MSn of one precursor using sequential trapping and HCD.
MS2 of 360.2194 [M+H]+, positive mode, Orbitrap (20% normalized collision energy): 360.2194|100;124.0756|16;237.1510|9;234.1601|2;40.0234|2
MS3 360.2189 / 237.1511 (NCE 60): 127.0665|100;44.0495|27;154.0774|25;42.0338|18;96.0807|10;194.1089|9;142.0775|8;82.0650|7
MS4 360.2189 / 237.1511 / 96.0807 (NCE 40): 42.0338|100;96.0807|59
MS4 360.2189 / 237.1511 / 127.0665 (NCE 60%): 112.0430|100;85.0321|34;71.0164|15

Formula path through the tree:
C19H27FN5O+, minus C7H9NO gives C12H18FN4+, minus C6H8FN3 gives C6H10N+
C19H27FN5O+, minus C7H9NO gives C12H18FN4+, minus C6H10N2 gives C6H8FN2+
Formula	C19H26FN5O
Smiles	CCc1ncnc(N2CC3CN(Cc4ncoc4C(C)C)CC3C2)c1F
